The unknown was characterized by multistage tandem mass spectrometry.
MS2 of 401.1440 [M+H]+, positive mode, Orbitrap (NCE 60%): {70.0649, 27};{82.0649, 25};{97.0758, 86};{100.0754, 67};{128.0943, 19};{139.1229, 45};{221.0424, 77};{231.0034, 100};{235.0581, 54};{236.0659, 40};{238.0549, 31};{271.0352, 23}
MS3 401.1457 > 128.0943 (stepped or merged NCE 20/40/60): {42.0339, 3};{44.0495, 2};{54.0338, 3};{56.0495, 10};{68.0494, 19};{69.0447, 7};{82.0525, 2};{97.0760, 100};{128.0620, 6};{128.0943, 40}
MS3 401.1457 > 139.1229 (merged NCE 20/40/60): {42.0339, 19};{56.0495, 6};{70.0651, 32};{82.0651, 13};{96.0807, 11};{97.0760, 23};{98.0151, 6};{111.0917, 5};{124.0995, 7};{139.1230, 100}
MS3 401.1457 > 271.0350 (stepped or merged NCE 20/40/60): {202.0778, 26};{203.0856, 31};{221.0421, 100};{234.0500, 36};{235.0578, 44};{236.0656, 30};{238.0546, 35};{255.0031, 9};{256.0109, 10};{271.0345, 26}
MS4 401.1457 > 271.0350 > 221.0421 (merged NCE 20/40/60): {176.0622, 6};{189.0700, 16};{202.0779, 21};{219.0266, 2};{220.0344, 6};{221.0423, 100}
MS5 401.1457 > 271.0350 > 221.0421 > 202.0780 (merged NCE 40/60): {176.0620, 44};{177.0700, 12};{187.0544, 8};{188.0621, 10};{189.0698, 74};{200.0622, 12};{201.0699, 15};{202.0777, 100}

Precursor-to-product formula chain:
C22H26ClN2OS+ -(C16H14ClS)-> C6H12N2O+
C22H26ClN2OS+ -(C14H11ClOS)-> C8H15N2+
C22H26ClN2OS+ -(C6H14N2O)-> C16H12ClS+ -(CH3Cl)-> C15H9S+
So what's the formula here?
C22H25ClN2OS
Which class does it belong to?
Benzothiopyrans / 1-benzothiopyrans
Structure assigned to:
Zuclopenthixol
Proposed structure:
OCCN1CCN(CCC=C2c3ccccc3Sc3ccc(Cl)cc32)CC1
